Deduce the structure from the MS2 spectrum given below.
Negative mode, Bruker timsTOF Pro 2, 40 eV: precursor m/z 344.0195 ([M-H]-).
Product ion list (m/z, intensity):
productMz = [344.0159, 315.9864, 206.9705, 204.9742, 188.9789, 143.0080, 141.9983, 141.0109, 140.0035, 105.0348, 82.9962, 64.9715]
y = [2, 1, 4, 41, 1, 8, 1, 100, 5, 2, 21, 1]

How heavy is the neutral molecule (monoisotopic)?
345.0260
Deduce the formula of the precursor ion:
C14H15ClNO3S2-
Identify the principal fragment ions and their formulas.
204.9742 C7H6ClO3S-; 141.0109 C7H6ClO-; 82.9962 C4H3S-
m/z 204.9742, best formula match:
C7H6ClO3S-
If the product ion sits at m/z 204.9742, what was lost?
C7H9NS
Which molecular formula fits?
C14H16ClNO3S2
Q: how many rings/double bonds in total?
7
Substructure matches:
sulfonamide, benzene ring, thiophene, aryl chloride
Structural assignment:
CCOc1cc(C)c(Cl)cc1S(=O)(=O)NCc1cccs1
